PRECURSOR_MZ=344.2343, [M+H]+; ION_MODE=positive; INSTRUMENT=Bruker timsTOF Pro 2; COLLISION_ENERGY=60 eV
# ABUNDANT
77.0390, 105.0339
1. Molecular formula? C20H29N3O2
2. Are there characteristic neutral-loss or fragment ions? 105.0339 = benzoyl, 77.0390 = phenyl
3. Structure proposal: CC1(CNC(=O)NC2CCN(C(=O)c3ccccc3)CC2)CCCC1
4. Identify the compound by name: 1-(1-benzoylpiperidin-4-yl)-3-[(1-methylcyclopentyl)methyl]urea
